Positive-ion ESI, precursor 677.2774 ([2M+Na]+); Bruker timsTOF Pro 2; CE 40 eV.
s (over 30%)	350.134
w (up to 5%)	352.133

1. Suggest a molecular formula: C15H25N3OS2
2. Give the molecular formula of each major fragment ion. 350.134 C15H25N3NaOS2+
